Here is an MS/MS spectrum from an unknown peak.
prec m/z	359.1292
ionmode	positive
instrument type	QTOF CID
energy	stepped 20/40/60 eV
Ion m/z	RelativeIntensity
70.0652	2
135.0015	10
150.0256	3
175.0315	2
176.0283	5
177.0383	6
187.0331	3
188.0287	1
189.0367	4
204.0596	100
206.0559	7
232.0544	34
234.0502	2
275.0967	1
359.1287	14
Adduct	[M+H]+
Formula	C16H18N6O2S
Smiles	Cc1noc(C(C)NC(=O)C2CCCN2c2ncnc3sccc23)n1
